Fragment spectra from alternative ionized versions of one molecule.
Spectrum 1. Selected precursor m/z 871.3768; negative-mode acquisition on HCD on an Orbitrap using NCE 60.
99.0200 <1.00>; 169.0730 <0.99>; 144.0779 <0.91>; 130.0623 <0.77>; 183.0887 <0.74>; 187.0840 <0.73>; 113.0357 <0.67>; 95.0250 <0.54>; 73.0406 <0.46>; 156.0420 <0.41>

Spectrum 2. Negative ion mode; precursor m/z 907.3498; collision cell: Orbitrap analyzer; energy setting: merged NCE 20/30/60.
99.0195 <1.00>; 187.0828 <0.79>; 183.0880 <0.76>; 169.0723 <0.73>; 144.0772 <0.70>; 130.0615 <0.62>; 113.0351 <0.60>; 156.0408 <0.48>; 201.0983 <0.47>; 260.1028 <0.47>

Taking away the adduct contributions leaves 872.3841 from 871.3768 as [M-H]-; 872.3804 from 907.3498 as [M+Cl]-.
Formula: C42H52N10O11
Fragments: from the [M-H]- precursor, 183.0887 C7H11N4O2-; 144.0779 C5H10N3O2-; 99.0200 C3H3N2O2-; 73.0406 C2H5N2O-
Smiles: Oc1ccc(CC(NC(=O)C(Cc2ccccc2)NC(=O)C(CO)NC(=O)C(C)NC(=O)CN)C(=O)NC(CO)C(=O)NC(Cc2c[nH]c3ccccc23)C(=O)NCC(N)=O)cc1
Name: Leucokinin VIII
